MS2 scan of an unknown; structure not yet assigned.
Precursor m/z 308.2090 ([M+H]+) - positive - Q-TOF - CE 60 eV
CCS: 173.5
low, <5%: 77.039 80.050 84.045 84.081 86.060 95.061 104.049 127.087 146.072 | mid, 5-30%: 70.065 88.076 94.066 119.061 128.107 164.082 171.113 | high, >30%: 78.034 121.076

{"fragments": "128.107 C7H14NO+; 121.076 C7H9N2+; 78.034 C5H4N+", "formula": "C15H25N5O2", "rdbe": "6", "smiles": "CC(CNC(=O)NCCNc1ccccn1)N1CCOCC1"}
